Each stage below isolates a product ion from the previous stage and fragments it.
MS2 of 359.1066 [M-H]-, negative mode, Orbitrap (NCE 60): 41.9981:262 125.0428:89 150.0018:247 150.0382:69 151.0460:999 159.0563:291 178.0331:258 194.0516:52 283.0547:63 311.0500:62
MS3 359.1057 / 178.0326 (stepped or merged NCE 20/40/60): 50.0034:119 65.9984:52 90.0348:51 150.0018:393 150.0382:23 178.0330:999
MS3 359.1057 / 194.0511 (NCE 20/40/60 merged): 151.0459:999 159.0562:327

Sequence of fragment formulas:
C18H19N2O4S-, minus C9H11NO3 gives C9H8NOS-
C18H19N2O4S-, minus C9H9O3 gives C9H10N2OS-
Assigned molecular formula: C18H20N2O4S. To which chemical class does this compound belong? Benzene and substituted derivatives / Methoxybenzenes. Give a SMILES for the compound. c1cc(C(=O)Nc2sc3c(c2C(N)=O)CCCC3)cc(OC)c1OC.
